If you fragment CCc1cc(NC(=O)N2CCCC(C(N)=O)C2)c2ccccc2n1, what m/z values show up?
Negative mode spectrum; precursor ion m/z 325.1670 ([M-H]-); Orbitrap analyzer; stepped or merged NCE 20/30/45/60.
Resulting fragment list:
strong (>30%): 127.0872 [C6H11N2O-] 171.0923 [C11H11N2-] 325.1671 [C18H21N4O2-]
medium (5-30%): 41.9982 [CNO-] 58.0295 [C2H4NO-]
weak (<5%): 153.0663 [C7H9N2O2-]
